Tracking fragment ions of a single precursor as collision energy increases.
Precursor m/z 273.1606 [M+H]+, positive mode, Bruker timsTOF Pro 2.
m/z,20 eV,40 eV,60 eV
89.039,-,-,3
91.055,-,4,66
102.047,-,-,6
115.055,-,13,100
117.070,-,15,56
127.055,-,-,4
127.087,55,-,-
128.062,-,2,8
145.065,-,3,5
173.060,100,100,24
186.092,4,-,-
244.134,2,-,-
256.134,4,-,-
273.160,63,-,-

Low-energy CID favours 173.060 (C11H9O2+), whereas high-energy CID favours 115.055 (C9H7+).
FRAGMENTS	173.060 C11H9O2+, 127.087 C6H11N2O+, 117.070 C9H9+, 115.055 C9H7+
FORMULA	C16H20N2O2
SMILES	Cc1c(C(=O)N2CCC(CN)C2)oc2c(C)cccc12
